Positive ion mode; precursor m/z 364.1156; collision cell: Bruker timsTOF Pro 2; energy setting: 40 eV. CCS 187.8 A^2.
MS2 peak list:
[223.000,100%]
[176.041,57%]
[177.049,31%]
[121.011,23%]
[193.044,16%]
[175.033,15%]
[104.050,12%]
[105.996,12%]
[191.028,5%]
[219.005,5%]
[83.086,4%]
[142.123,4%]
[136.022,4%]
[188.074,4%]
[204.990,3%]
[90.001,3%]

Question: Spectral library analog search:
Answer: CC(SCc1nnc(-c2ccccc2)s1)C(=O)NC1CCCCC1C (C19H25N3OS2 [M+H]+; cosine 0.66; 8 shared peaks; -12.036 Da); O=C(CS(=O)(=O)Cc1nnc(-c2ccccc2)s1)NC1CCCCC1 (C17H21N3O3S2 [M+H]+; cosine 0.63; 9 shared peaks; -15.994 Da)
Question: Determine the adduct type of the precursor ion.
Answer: [M+H]+
Question: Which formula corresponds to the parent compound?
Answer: C17H21N3O2S2
Question: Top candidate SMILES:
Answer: O=C(CS(=O)Cc1nnc(-c2ccccc2)s1)NC1CCCCC1
